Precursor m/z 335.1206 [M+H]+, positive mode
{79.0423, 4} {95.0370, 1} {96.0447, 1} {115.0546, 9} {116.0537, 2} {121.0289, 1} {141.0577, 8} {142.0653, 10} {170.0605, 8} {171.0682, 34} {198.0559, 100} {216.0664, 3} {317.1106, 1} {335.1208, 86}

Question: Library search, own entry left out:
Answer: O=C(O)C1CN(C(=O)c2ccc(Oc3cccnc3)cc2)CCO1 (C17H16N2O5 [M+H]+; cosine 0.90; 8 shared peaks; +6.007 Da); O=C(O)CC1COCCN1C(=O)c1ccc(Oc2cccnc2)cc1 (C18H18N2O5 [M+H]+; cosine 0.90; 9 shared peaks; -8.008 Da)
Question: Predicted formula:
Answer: C17H16F2N2O3
Question: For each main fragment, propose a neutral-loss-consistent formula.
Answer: 171.0682 C11H9NO+; 142.0653 C10H8N+; 141.0577 C10H7N+
Question: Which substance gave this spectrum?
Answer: {4,4-difluoro-1-[4-(pyridin-3-yloxy)benzoyl]pyrrolidin-2-yl}methanol
Question: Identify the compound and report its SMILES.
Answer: O=C(c1ccc(Oc2cccnc2)cc1)N1CC(F)(F)CC1CO
Question: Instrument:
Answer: Bruker timsTOF Pro 2
Question: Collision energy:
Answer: 20/40/60 eV combined
Question: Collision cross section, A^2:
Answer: 188.7
